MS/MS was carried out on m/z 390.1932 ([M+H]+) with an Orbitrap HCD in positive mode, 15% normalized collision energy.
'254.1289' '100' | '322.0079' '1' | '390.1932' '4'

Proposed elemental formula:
C22H23N5O2
Putative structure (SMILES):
C1CC(COc2ccc(C3CC3)nn2)CCN1C(=O)c1cnc2ccccc2n1
